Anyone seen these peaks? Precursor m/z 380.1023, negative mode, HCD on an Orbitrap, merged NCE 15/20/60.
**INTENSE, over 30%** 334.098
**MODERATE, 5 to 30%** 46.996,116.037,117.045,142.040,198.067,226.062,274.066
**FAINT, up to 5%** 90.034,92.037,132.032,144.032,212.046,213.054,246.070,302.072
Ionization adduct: [M+HCOO]-
Formula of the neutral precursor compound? C14H17N5O3S
Top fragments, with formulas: 46.996 CH3S-
Output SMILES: COC(=O)C(CCSC)NC(=O)c1ccc(-n2cnnn2)cc1
